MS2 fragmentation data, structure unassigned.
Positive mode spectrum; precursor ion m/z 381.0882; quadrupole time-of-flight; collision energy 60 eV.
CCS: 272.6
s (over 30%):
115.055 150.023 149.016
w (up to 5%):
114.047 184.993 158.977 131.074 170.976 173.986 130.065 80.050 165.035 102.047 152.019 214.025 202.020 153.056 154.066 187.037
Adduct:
[M+H]+
Formula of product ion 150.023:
C9H7Cl+
Formula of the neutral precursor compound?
C17H18Cl2N4O2
Moieties:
amide; benzene ring; aryl chloride
Structure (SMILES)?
O=C(NC1(c2c(Cl)cccc2Cl)CC1)c1cn(CC2(C)COC2)nn1
What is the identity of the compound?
N-[1-(2,6-dichlorophenyl)cyclopropyl]-1-[(3-methyloxetan-3-yl)methyl]-1H-1,2,3-triazole-4-carboxamide
